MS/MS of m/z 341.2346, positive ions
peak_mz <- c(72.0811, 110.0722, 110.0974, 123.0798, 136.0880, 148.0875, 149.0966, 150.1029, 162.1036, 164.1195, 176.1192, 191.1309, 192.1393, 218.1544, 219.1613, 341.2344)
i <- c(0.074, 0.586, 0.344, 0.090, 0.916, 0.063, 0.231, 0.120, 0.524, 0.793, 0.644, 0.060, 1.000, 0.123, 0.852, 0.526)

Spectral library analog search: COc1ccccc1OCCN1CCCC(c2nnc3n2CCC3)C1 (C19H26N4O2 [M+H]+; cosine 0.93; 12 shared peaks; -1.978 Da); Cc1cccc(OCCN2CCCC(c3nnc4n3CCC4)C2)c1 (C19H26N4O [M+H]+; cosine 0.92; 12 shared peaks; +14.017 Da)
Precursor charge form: [M+H]+
What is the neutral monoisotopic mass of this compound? 340.2263
Formulas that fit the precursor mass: C17H29FN4O2 (-0.4 ppm), C19H33ClN2O (-2.4 ppm), C20H28N4O (+3.0 ppm), C12H32N6O3S (+4.9 ppm), C14H33ClN4O3 (+9.4 ppm); 20 CHNOPSFCl formulas within 10 ppm
Suggest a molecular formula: C20H28N4O
Exercise: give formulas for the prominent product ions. 219.1613 C12H19N4+, 192.1393 C12H18NO+, 136.0880 C7H10N3+
From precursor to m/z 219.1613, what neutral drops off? C8H10O
Structure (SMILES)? Cc1ccc(C)c(OCCN2CCCC(c3nnc4n3CCC4)C2)c1
Any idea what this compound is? 1-[2-(2,5-dimethylphenoxy)ethyl]-3-{5H,6H,7H-pyrrolo[2,1-c][1,2,4]triazol-3-yl}piperidine
Which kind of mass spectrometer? Bruker timsTOF Pro 2
Which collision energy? 40 eV
Collision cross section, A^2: 186.9
